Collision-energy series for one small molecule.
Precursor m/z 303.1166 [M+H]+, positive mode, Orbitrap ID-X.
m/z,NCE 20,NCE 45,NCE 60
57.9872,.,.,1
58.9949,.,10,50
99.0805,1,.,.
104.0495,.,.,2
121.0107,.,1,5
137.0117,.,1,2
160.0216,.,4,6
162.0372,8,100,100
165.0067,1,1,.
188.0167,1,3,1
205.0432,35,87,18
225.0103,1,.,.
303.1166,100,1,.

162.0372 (C9H8NS+) becomes the base peak at high energy, while 303.1166 (C16H19N2O2S+) holds that role at low energy.
1. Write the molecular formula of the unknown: C16H18N2O2S
2. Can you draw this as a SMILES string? CC1(NC(=O)c2cnc(-c3ccccc3)s2)CCOCC1
